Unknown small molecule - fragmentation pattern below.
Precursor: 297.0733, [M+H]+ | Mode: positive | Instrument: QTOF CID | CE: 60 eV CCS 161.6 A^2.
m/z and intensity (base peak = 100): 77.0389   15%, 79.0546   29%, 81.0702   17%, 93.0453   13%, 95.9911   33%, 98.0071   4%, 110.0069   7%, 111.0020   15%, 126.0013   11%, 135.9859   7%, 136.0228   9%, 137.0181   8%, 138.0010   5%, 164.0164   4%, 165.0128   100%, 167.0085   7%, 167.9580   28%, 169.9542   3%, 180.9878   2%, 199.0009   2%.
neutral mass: 296.0653
precursor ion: C13H17N2O2S2+
formula: C13H16N2O2S2
rdbe: 7
smiles: Cn1c(SCC2CCCCO2)nc2ccsc2c1=O
